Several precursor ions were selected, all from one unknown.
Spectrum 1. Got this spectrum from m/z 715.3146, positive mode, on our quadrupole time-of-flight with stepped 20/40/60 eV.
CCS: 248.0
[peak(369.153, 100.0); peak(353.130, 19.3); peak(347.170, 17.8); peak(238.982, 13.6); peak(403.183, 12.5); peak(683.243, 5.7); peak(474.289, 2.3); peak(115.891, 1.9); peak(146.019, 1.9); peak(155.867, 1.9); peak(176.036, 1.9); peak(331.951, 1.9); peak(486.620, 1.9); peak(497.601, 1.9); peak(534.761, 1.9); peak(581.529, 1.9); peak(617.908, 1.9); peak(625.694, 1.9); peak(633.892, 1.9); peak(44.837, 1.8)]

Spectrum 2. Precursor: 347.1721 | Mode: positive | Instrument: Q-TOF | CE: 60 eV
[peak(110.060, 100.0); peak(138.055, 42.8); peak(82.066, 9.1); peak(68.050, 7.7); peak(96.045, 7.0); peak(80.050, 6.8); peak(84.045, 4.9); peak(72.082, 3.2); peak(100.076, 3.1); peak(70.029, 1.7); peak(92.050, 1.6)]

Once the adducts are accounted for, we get 346.1627 from 715.3146 as [2M+Na]+; 346.1648 from 347.1721 as [M+H]+.
formula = C17H22N4O4
fragments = from the [2M+Na]+ precursor, 369.153 C17H22N4NaO4+
smiles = C(CC(=O)N1CC(C)OC(c2nc(C3CC3)no2)C1)c1cc(C)on1
